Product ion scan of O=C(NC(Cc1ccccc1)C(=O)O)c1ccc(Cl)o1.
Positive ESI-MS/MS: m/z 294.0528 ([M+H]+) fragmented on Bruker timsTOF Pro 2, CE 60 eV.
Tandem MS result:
72.9843 432 C3H2Cl+
77.0392 33 C6H5+
100.9790 99 C4H2ClO+
103.0548 48 C8H7+
120.0810 22 C8H10N+
128.9745 999 C5H2ClO2+
